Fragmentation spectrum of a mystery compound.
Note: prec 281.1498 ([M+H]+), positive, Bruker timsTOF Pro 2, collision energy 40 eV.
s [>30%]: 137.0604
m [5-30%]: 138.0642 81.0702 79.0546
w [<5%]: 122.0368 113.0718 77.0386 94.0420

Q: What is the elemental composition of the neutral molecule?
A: C14H20N2O4
Q: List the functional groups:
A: amide; alcohol; piperazine; furan
Q: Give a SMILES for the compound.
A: CCc1oc(C(=O)N2CCN(C(=O)CO)CC2)cc1C
